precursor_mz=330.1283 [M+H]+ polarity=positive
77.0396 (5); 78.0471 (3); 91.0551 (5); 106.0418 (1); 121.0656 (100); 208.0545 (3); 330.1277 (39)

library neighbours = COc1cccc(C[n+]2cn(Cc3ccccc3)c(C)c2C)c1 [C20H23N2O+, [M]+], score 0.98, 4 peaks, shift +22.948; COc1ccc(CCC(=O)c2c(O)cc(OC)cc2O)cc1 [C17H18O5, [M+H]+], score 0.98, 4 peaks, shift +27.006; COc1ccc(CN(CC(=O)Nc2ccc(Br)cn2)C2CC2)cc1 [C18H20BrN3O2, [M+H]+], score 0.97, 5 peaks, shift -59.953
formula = C17H19N3O2S
diagnostic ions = 121.0656 = methoxybenzyl, 91.0551 = benzyl/tropylium, 77.0396 = phenyl
smiles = COc1ccc(CN(CCO)c2ncnc3scc(C)c23)cc1
instrument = Bruker timsTOF Pro 2
collision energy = stepped 20/40/60 eV
ccs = 178.1
